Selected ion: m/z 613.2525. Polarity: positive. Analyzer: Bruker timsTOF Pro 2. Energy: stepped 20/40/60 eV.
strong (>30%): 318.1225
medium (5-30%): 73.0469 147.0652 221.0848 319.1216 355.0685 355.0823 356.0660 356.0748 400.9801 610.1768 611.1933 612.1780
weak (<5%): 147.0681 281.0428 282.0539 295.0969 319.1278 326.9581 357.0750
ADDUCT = [2M+Na]+
FORMULA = C17H17N3O2
FRAGMENTS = 318.1225 C17H17N3NaO2+
